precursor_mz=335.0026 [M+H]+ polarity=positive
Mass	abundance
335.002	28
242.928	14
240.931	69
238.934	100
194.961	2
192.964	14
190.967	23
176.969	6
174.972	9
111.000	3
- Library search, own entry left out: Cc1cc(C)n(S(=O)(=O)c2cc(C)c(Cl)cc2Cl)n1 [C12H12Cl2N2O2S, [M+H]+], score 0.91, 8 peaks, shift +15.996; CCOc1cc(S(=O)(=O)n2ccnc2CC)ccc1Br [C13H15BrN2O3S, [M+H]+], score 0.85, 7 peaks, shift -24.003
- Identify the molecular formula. C12H12Cl2N2O3S
- Determine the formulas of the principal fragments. 238.934 C7H5Cl2O3S+; 174.972 C7H5Cl2O+
- Annotated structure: COc1c(S(=O)(=O)n2nc(C)cc2C)ccc(Cl)c1Cl
- Instrument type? Bruker timsTOF Pro 2
- CE: 20 eV
- Collision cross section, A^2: 164.1
